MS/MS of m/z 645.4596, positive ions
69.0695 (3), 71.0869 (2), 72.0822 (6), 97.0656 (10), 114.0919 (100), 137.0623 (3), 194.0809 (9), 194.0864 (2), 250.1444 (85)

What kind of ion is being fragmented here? [2M+H]+
What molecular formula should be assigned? C18H30N2O3
Formula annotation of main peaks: 250.1444 C14H20NO3+; 194.0809 C10H12NO3+; 114.0919 C6H12NO+; 97.0656 C6H9O+; 72.0822 C4H10N+
What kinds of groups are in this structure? amide; methoxy; secondary amine; benzene ring
Give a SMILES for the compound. COc1cc(CNC(C)(C)C)ccc1OCC(=O)NC(C)(C)C
MS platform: Bruker timsTOF Pro 2
Which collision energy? 60 eV
CCS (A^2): 260.2
